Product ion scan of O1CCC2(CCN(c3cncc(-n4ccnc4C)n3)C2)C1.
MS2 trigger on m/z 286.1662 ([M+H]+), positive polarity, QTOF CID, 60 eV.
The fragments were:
77.0390|100% (C6H5+)
79.0544|75% (C6H7+)
83.0610|54% (C4H7N2+)
97.0651|68% (C6H9O+)
120.0558|97% (C6H6N3+)
159.0702|67%
Ion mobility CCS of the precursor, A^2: 173.3
